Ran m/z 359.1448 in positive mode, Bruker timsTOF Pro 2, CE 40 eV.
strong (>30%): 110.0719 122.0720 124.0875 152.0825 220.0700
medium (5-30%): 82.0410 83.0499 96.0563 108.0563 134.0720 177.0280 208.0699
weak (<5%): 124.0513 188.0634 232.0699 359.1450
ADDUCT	[M+H]+
NEUTRAL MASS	358.1365
FORMULA	C14H17F3N6O2
RDBE	8
GROUPS	methoxy, aniline nitrogen, pyrimidine, trifluoromethyl
SMILES	COc1cc(C(F)(F)F)nc(N(C)CC2OCCC2c2ncn[nH]2)n1
